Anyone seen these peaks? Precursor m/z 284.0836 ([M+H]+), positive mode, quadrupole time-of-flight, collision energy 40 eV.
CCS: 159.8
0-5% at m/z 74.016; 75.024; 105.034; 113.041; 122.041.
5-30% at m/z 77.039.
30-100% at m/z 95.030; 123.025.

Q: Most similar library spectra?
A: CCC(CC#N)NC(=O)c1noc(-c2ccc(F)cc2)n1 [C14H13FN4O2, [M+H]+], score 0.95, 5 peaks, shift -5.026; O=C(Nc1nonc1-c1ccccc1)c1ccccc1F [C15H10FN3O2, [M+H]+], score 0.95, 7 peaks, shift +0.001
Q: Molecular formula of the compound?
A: C15H10FN3O2
Q: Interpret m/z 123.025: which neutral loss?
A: C8H7N3O
Q: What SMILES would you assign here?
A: O=C(Nc1nonc1-c1ccccc1)c1ccc(F)cc1
Q: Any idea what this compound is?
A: 4-fluoro-N-(4-phenyl-1,2,5-oxadiazol-3-yl)benzamide
